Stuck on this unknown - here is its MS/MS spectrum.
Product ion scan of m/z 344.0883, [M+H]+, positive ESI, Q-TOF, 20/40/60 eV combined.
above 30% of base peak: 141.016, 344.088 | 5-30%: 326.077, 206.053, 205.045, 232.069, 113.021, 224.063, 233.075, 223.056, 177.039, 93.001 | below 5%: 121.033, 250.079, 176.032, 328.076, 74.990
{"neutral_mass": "343.0802", "precursor_ion": "C14H16F2N3O3S+", "fragments": "326.077 C14H14F2N3O2S+; 232.069 C12H8F2N3+; 206.053 C10H6F2N3+; 141.016 C7H3F2O+; 113.021 C6H3F2+", "neutral_losses": "H2O (water) to 326.077", "formula": "C14H15F2N3O3S", "rdbe": "8", "groups": "amide; benzene ring; pyrazole; aryl fluoride", "smiles": "CCS(=O)(=O)CCn1ccc(NC(=O)c2cc(F)ccc2F)n1"}
